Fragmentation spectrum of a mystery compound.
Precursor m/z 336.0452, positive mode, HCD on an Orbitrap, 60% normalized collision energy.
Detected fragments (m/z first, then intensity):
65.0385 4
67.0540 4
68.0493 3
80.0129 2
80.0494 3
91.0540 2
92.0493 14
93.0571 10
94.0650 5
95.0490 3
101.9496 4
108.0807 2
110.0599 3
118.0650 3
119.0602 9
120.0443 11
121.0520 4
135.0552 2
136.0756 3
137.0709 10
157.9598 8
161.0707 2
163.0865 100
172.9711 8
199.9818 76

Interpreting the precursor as [M+H]+ gives M = 336.0452 - 1.0073, i.e. 335.0379 Da.
Allowing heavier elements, C13H14BrN5O fits at -0.7 ppm (RDBE 9).
Annotated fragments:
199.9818 C6H7BrN3+, loss of C7H8N2O
163.0865 C9H11N2O+, loss of C4H4BrN3
137.0709 C7H9N2O+, loss of C6H6BrN3
121.0520 C7H7NO+, loss of C6H8BrN4
120.0443 C7H6NO+, loss of C6H9BrN4
119.0602 C7H7N2+, loss of C6H8BrN3O
We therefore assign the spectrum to O=c1cc(C2CC2)ncn1CCNc1ncc(Br)cn1, a compound of formula C13H14BrN5O.
